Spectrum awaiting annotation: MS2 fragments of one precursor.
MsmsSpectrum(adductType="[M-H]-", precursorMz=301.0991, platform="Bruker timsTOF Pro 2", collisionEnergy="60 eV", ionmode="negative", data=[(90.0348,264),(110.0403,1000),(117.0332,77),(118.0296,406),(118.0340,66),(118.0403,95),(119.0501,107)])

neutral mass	302.1067
fragments	119.0501 C8H7O-, 118.0296 C7H4NO-, 117.0332 C8H5O-, 110.0403 C6H5FN-, 90.0348 C6H4N-
formula	C16H15FN2O3
rdbe	10
groups	amide, methoxy, benzene ring, aryl fluoride
smiles	COc1ccccc1C(=O)NCC(=O)Nc1ccccc1F
